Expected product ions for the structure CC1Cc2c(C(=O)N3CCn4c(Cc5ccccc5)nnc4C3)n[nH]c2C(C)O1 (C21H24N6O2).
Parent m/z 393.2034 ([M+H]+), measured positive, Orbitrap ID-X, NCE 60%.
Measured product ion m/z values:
44.050 15 C2H6N+
56.050 12 C3H6N+
67.018 31 C4H3O+
80.050 3
91.054 12 C7H7+
95.049 6
118.065 6 C8H8N+
133.076 3 C8H9N2+
135.055 100 C7H7N2O+
144.081 7
153.066 78 C7H9N2O2+
160.087 6 C9H10N3+
172.087 17 C10H10N3+
179.082 8 C9H11N2O2+
190.098 24 C10H12N3O+
197.092 90
213.114 2 C12H13N4+
215.129 67 C12H15N4+
